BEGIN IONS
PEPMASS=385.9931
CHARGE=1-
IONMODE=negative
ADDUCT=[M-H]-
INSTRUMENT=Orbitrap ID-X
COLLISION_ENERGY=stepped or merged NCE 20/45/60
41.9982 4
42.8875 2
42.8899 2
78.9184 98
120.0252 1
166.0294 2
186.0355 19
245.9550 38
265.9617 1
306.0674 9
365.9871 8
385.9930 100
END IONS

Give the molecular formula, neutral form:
C17H11BrFN3O2
Which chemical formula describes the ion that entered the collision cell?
C17H10BrFN3O2-
Fragment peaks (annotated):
365.9871 C17H9BrN3O2-; 306.0674 C17H9FN3O2-; 245.9550 C11H5BrNO-; 186.0355 C11H5FNO-; 78.9184 Br-; 41.9982 CNO-
Neutral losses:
FH (hydrogen fluoride) to 365.9871; BrH (hydrogen bromide) to 306.0674
What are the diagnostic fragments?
78.9184 = bromide, 41.9982 = cyanate
What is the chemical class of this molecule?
Organic oxygen compounds > Organooxygen compounds > Carbonyl compounds
Name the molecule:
ERK5-IN-2
Q: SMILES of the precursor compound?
O=C(Nc1cccnc1)c1cc(C(=O)c2c(F)cccc2Br)c[nH]1
